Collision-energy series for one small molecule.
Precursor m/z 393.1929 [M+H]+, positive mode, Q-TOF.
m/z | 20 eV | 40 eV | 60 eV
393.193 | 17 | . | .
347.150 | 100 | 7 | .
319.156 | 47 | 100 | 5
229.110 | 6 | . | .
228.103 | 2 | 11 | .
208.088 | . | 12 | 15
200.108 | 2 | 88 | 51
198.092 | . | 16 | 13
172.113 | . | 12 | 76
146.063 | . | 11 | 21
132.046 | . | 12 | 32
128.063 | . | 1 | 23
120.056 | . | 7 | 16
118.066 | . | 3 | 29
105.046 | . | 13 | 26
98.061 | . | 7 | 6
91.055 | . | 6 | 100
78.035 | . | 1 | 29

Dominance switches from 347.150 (C20H19N4O2+) to 91.055 (C7H7+) across the collision energy range.
- Give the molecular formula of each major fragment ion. 347.150 C20H19N4O2+; 319.156 C19H19N4O+; 228.103 C14H14NO2+; 200.108 C13H14NO+; 198.092 C13H12NO+; 172.113 C12H14N+; 132.046 C8H6NO+; 120.056 C6H6N3+
- Which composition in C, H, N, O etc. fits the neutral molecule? C22H24N4O3
- Resolved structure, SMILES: CCOC(C(=O)N1CCC(c2nc(-c3ccccn3)no2)CC1)c1ccccc1
